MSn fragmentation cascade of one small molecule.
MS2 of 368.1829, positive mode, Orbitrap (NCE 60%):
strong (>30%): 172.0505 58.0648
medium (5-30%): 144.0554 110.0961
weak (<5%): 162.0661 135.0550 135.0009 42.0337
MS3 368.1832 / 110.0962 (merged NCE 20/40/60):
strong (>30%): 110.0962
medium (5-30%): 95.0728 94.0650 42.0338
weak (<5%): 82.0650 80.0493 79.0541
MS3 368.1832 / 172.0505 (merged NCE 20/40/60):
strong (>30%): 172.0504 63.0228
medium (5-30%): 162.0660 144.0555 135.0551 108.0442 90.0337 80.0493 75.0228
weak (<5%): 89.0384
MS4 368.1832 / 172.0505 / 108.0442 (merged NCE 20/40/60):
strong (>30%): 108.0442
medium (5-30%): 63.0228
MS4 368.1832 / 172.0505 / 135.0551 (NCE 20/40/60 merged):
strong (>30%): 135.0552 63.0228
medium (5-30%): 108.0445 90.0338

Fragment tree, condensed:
C18H22N7O2+, minus C11H10N6O2 gives C7H12N+
C18H22N7O2+, minus C9H16N4O gives C9H6N3O+
1. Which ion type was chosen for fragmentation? [M+H]+
2. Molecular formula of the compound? C18H21N7O2
3. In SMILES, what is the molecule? O=C(NCC1CCCN(Cc2ncon2)C1)c1cccc(-n2cncn2)c1
